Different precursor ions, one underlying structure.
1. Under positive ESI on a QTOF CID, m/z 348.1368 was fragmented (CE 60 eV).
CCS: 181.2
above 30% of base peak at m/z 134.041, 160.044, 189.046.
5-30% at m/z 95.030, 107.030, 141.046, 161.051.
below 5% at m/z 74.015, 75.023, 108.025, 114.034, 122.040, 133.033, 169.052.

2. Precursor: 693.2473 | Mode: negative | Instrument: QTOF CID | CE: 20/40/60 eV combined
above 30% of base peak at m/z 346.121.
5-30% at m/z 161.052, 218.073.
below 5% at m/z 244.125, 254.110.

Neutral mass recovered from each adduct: 347.1295 from 348.1368 as [M+H]+; 347.1273 from 693.2473 as [2M-H]-.
Top-ranked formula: C17H18FN3O4
Assigned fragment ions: from the [2M-H]- precursor, 346.121 C17H17FN3O4-; 254.110 C15H13FN3-; 218.073 C11H9FN3O-; 161.052 C9H6FN2-
Resolved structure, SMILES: O=C(O)CN(C(=O)c1ccn(-c2ccc(F)cc2)n1)C1CCOCC1
